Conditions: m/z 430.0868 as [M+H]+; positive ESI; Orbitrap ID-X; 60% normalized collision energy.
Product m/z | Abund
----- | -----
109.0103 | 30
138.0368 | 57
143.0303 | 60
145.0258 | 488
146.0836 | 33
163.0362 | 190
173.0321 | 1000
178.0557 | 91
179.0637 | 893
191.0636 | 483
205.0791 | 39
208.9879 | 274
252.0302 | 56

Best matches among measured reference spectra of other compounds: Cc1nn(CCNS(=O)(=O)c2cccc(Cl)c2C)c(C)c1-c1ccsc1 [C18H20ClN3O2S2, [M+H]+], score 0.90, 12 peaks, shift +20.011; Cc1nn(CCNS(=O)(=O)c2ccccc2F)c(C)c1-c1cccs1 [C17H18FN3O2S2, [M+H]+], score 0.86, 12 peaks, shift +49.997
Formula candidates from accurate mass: C12H17F6N3O5S (+0.5 ppm), C18H18F3N3O2S2 (+0.6 ppm), C17H17F2N3O6S (-2.5 ppm); 132 CHNOPSFCl formulas within 5 ppm
What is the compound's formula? C18H18F3N3O2S2
Major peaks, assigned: 191.0636 C10H11N2S+, 179.0637 C9H11N2S+, 145.0258 C7H4F3+
Structural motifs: sulfonamide, benzene ring, thiophene, pyrazole, trifluoromethyl
Inferred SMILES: Cc1nn(CCNS(=O)(=O)c2cccc(C(F)(F)F)c2)c(C)c1-c1ccsc1
